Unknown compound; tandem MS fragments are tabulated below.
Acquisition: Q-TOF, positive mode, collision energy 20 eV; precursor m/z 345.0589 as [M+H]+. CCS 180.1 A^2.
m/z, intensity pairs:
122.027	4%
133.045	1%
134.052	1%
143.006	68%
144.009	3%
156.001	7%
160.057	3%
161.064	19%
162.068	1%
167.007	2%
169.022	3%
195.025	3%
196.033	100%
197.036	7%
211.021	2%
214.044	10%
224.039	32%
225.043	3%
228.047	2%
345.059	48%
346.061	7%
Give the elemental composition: C13H14ClFN4O2S. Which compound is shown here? N-({1-[(4-chloro-3-fluorophenyl)methyl]-1H-1,2,3-triazol-4-yl}methyl)cyclopropanesulfonamide. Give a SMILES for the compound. O=S(=O)(NCc1cn(Cc2ccc(Cl)c(F)c2)nn1)C1CC1.
